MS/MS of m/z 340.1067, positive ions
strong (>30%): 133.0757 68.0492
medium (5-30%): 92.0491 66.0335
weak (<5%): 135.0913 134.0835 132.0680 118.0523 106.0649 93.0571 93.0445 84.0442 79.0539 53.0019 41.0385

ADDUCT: [M+H]+
CANDIDATE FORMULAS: C16H13F4N3O (-0.2 ppm), C11H19F2N5OS2 (-1.4 ppm), C13H17N5O4S (-2.1 ppm), C19H12F3N3 (+3.2 ppm), C9H10F5N9 (+4.4 ppm); 38 CHNOPSFCl formulas within 5 ppm
FORMULA: C16H13F4N3O
SMILES: Cc1cc(C(=O)Nc2cccc(C(F)(F)F)c2F)nc(C2CC2)n1
INSTRUMENT: Orbitrap ID-X
COLLISION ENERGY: NCE 60%
